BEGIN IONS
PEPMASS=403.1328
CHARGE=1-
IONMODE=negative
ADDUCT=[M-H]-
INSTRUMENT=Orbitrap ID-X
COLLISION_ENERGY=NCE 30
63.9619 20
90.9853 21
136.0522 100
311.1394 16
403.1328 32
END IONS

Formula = C20H24N2O5S
Precursor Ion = C20H23N2O5S-
Smiles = COc1ccc(CC(=O)Nc2cc(N3CCCS3(=O)=O)ccc2C)cc1OC
